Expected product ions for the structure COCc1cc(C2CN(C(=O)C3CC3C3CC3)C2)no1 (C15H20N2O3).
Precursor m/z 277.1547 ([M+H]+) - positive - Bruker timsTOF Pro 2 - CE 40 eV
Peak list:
over 30%: 79.054 [C6H7+],81.070 [C6H9+],140.071 [C7H10NO2+]. 5 to 30%: 77.039 [C6H5+],80.049 [C5H6N+],109.077 [C6H9N2+],169.098 [C8H13N2O2+]. up to 5%: 67.055 [C5H7+],82.066 [C5H8N+],91.054 [C7H7+],92.049 [C6H6N+],95.061 [C5H7N2+],108.045 [C6H6NO+],109.065 [C7H9O+].
CCS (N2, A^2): 171.9
